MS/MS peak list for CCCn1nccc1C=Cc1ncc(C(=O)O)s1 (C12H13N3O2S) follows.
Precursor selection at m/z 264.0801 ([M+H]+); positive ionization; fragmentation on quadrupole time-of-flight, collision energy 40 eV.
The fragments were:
s (30-100%): 92.050 [C6H6N+], 117.058 [C8H7N+], 149.028, 150.037, 176.028 [C8H6N3S+], 178.044 [C8H8N3S+], 222.034 [C9H8N3O2S+]
m (5-30%): 124.022
